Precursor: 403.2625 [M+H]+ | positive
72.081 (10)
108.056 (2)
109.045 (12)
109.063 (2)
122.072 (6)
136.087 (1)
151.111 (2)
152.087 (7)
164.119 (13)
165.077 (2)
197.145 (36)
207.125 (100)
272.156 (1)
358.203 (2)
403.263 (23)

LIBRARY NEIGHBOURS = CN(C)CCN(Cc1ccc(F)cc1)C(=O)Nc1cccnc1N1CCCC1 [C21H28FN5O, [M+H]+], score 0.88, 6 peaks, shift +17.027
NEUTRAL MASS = 402.2543
CANDIDATE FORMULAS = C18H32F2N6O2 (-0.6 ppm), C21H31FN6O (+2.2 ppm), C17H37ClF2N4O2 (-5.2 ppm), C20H38F4OS (-6.8 ppm), C23H34N2O4 (+8.4 ppm); 45 CHNOPSFCl formulas within 10 ppm
FORMULA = C21H31FN6O
FRAGMENTS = 207.125 C10H15N4O+, 197.145 C11H18FN2+, 152.087 C9H11FN+, 109.045 C7H6F+, 72.081 C4H10N+
RDBE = 9
GROUPS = tertiary amine, urea, benzene ring, aryl fluoride
SMILES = CN(C)CCN(Cc1ccc(F)cc1)C(=O)NCCc1nnc2n1CCCCC2
INSTRUMENT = Bruker timsTOF Pro 2
COLLISION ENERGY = stepped 20/40/60 eV
CCS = 191.0
